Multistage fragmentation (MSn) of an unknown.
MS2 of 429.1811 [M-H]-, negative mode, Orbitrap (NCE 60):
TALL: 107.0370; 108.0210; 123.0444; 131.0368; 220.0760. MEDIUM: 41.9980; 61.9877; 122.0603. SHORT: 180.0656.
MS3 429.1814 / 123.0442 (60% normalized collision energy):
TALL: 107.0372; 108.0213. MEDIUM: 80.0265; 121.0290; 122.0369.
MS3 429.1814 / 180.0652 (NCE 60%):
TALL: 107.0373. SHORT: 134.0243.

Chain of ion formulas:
C26H25N2O4-, minus C19H18N2O2 gives C7H7O2-
C26H25N2O4-, minus C17H15NO gives C9H10NO3-
{"formula": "C26H26N2O4", "name": "N-[2-(1H-indol-3-yl)-2-(4-methoxyphenyl)ethyl]-2-(2-methoxyphenoxy)acetamide", "smiles": "COc1ccc(C(CNC(=O)COc2ccccc2OC)c2c[nH]c3ccccc23)cc1"}
